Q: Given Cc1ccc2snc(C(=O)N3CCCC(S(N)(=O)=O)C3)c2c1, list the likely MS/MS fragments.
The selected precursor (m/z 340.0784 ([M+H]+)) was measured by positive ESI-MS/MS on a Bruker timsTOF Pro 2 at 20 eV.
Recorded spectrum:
(176.017,48) / (205.043,9) / (259.091,72) / (340.081,100)
